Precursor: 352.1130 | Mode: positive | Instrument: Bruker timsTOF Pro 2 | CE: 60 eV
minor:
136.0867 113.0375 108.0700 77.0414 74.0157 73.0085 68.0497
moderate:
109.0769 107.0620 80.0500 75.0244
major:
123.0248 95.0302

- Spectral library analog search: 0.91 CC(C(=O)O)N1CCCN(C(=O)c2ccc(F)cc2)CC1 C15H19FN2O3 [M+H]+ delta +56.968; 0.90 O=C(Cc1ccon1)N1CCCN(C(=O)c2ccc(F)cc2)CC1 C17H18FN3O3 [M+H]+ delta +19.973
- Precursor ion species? [M+H]+
- Give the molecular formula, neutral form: C16H18FN3O3S
- What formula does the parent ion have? C16H19FN3O3S+
- Identify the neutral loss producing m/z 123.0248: C9H15N3O2S
- Groups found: amide; sulfone; benzene ring; pyrazole; aryl fluoride
- Proposed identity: 4-(3-fluorobenzoyl)-3-(1-methyl-1H-pyrazol-4-yl)-1lambda6,4-thiazepane-1,1-dione
- Best-matching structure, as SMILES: Cn1cc(C2CS(=O)(=O)CCCN2C(=O)c2cccc(F)c2)cn1
